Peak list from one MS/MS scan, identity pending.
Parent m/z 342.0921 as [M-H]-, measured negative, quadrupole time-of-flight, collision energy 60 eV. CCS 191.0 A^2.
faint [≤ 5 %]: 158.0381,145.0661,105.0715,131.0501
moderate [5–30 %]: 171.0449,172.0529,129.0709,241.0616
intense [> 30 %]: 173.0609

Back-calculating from [M-H]-, 342.0921 + 1.0073 yields a neutral mass of 343.0994 Da.
Elemental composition C17H17N3O3S (+0.9 ppm, RDBE 11), picked from 77 formulas within 10 ppm.
Annotated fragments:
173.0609 C11H9O2-, loss of C6H7N3OS
171.0449 C11H7O2-, loss of C6H9N3OS
158.0381 C5H8N3OS-, loss of C12H8O2
129.0709 C10H9-, loss of C7H7N3O3S
Interpreted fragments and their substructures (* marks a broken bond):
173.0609 *c1cc(=O)c2cc(C)c(C)cc2o1
171.0449 *c1cc(=O)c2cc(C)c(C)cc2o1
158.0381 *CCc1nnc(NC(*)=O)s1
In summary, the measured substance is CCCc1nnc(NC(=O)c2cc(=O)c3cc(C)c(C)cc3o2)s1, of composition C17H17N3O3S.
